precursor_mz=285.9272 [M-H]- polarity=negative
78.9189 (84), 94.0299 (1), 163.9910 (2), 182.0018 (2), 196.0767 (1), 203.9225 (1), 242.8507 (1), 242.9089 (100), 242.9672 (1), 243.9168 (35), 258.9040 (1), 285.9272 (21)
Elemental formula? C10H7BrClNO2
Note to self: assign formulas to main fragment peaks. 243.9168 C8H4BrClNO-, 242.9089 C8H3BrClNO-, 78.9189 Br-
Proposed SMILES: CC(=O)Oc1c[nH]c2ccc(Br)c(Cl)c12
Instrument: Orbitrap ID-X
Which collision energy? NCE 30
